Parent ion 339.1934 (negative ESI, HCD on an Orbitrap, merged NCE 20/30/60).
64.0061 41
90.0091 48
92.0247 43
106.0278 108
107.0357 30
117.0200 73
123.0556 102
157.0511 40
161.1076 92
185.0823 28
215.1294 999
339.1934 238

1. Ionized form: [M-H]-
2. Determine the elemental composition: C18H24N6O
3. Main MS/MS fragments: 215.1294 C12H15N4-; 117.0200 C5HN4-; 106.0278 C4H2N4-
4. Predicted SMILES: CCCC(CCC)C(=O)Nc1c(C#N)cnn1-c1nc(C)cc(C)n1
5. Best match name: N-[1-(4,6-dimethylpyrimidin-2-yl)-4-cyanopyrazol-5-yl]-2-propylpentanamide
